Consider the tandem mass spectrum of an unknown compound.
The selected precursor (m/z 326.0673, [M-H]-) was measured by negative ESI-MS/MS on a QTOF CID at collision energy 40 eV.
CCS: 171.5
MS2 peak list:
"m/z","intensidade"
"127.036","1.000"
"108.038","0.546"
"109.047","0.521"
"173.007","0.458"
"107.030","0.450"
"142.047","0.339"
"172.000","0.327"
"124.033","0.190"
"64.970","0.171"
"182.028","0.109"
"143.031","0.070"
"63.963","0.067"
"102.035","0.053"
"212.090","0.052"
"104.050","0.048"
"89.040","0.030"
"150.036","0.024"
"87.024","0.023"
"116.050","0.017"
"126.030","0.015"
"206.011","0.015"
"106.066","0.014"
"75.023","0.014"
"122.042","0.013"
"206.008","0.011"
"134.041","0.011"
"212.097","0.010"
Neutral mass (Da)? 327.0741. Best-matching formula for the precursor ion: C15H14F2NO3S-. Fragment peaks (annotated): 173.007 C7H6FO2S-; 127.036 C7H5F2-; 108.038 C7H5F-. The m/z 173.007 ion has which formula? C7H6FO2S-. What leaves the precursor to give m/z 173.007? C8H8FNO. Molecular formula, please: C15H15F2NO3S. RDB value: 8. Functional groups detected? alcohol, sulfonamide, benzene ring, aryl fluoride. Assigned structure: Cc1cc(F)c(S(=O)(=O)NCc2cccc(CO)c2)cc1F.
